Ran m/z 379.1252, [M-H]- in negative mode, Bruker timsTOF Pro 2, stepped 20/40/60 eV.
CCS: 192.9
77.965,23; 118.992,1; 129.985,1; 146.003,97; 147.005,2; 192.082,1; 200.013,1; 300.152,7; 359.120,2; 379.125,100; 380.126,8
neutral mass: 380.1318
candidate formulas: C25H17FN2O (0.0 ppm), C17H21FN4O3S (+1.7 ppm), C15H21N6O4P (-9.8 ppm); 129 CHNOPSFCl formulas within 10 ppm
formula: C17H21FN4O3S
name: N-[cyclobutyl(4-fluorophenyl)methyl]-3-(4-sulfamoyl-1H-pyrazol-1-yl)propanamide
smiles: NS(=O)(=O)c1cnn(CCC(=O)NC(c2ccc(F)cc2)C2CCC2)c1
